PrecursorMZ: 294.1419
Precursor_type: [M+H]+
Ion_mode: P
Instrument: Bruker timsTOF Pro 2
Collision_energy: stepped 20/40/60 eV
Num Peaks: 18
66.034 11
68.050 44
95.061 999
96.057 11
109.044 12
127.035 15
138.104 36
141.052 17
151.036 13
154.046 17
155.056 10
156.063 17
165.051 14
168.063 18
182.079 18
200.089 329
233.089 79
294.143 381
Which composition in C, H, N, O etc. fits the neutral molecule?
C15H17F2N3O
Suggested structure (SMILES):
Cc1c[nH]nc1CN1CCOC(c2ccc(F)c(F)c2)C1
